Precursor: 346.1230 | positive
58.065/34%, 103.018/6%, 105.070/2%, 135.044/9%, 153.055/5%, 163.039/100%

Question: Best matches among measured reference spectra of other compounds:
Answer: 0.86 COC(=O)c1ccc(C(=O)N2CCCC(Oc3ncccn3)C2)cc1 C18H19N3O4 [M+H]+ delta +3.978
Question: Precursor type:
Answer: [M+H]+
Question: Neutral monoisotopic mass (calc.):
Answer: 345.1147
Question: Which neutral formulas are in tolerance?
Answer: C17H19N3O3S (+2.9 ppm), C14H18ClF2N5O (-3.1 ppm), C15H16FN7S (-4.3 ppm), C14H23ClF3NOS (+4.7 ppm), C20H15F4N (+4.8 ppm); 34 CHNOPSFCl formulas within 5 ppm
Question: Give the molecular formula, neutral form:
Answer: C17H19N3O3S
Question: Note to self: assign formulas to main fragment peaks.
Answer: 163.039 C9H7O3+; 135.044 C8H7O2+; 103.018 C7H3O+; 58.065 C3H8N+
Question: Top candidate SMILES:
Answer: c1cc(C(=O)Nc2nc3c(s2)CN(CC)CC3)ccc1C(=O)OC
Question: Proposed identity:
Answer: METHYL 4-({5-ETHYL-4H,5H,6H,7H-[1,3]THIAZOLO[5,4-C]PYRIDIN-2-YL}CARBAMOYL)BENZOATE
Question: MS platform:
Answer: Orbitrap ID-X
Question: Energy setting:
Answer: NCE 60
